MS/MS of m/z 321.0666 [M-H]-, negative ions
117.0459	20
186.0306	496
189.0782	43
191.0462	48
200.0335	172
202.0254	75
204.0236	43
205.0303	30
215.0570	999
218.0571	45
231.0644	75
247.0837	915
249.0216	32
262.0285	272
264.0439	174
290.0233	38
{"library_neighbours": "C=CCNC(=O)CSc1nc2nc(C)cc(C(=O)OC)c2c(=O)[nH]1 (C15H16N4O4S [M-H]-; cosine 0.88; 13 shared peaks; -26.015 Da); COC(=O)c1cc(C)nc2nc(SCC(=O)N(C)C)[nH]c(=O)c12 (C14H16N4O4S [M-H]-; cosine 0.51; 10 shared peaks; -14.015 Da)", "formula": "C13H14N4O4S", "precursor_ion": "C13H13N4O4S-", "fragments": "290.0233 C12H8N3O4S-; 264.0439 C11H10N3O3S-; 262.0285 C11H8N3O3S-; 218.0571 C10H8N3O3-; 204.0236 C9H6N3OS-; 202.0254 C9H4N3O3-; 186.0306 C9H4N3O2-", "smiles": "CNC(=O)CSc1nc2nc(C)cc(C(=O)OC)c2c(=O)[nH]1", "instrument": "Bruker timsTOF Pro 2", "collision_energy": "40 eV", "ccs": "174.0"}
